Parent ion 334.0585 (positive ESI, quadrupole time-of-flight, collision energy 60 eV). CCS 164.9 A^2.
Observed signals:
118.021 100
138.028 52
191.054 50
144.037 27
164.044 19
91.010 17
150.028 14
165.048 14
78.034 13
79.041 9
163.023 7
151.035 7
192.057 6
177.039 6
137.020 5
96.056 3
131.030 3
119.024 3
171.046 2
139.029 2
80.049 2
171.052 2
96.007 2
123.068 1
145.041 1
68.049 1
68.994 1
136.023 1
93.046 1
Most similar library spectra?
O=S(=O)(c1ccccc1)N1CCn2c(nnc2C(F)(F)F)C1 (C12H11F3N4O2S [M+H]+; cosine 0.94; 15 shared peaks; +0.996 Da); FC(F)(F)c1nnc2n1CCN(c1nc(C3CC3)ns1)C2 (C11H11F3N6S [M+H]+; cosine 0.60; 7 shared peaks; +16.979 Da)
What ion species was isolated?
[M+H]+
Neutral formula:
C11H10F3N5O2S
Label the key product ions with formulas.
191.054 C6H6F3N4+, 164.044 C5H5F3N3+, 163.023 C4H2F3N4+, 150.028 C4H3F3N3+, 144.037 C5H4F2N3+, 138.028 C3H3F3N3+, 118.021 C3H2F2N3+, 78.034 C5H4N+
Mass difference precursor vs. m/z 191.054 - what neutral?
C5H5NO2S
Resolved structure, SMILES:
O=S(=O)(c1cccnc1)N1CCn2c(nnc2C(F)(F)F)C1
